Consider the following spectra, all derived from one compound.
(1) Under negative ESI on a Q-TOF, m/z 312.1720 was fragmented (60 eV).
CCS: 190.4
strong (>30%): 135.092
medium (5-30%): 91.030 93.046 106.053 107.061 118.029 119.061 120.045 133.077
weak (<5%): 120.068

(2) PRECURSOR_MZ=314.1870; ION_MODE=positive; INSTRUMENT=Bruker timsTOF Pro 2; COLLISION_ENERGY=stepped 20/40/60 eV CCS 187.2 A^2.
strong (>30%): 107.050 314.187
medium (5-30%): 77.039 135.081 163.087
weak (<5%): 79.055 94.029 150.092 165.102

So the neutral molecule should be 313.1793 from 312.1720 as [M-H]-, 313.1797 from 314.1870 as [M+H]+.
- Formula: C18H23N3O2
- Give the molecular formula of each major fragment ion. from the [M+H]+ precursor, 165.102 C9H13N2O+; 163.087 C9H11N2O+; 135.081 C9H11O+; 107.050 C7H7O+; 77.039 C6H5+
- Putative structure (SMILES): CCOc1ccc(CNC(=O)c2cnc(C(C)C)nc2C)cc1
- Name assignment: N-[(4-ethoxyphenyl)methyl]-4-methyl-2-(propan-2-yl)pyrimidine-5-carboxamide
